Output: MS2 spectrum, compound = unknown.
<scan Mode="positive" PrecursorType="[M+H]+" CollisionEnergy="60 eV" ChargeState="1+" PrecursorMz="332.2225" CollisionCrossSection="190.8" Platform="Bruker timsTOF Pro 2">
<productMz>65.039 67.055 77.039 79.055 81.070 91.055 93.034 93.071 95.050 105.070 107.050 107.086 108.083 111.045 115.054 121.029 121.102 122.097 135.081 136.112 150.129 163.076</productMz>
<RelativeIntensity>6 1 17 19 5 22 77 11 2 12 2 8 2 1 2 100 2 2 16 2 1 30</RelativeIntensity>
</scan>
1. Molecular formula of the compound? C20H29NO3
2. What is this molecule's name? 3-(3-propoxybenzoyl)-3-azaspiro[5.5]undecan-9-ol
3. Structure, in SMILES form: CCCOc1cccc(C(=O)N2CCC3(CCC(O)CC3)CC2)c1
